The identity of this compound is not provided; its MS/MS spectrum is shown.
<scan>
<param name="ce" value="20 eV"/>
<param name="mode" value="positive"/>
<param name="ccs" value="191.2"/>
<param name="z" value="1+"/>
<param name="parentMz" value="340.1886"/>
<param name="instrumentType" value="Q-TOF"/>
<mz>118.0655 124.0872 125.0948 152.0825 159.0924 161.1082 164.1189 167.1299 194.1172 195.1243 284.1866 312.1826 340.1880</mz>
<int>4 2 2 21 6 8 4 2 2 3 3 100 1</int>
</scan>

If [M+H]+ is correct, the neutral compound is 340.1886 - 1.0073 = 339.1813 Da.
Mass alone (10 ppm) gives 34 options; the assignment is C17H21N7O, error +1.7 ppm, RDBE 11.
Fragment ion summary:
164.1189 C9H14N3+, loss of C8H8N4O
152.0825 C7H10N3O+, loss of C10H12N4
Substructures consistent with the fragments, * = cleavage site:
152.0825 *C(=O)Nc1c(C)nn(C)c1C
We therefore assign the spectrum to Cc1ccc(-c2nnn(C(C)C(=O)Nc3c(C)nn(C)c3C)n2)cc1, a compound of formula C17H21N7O.
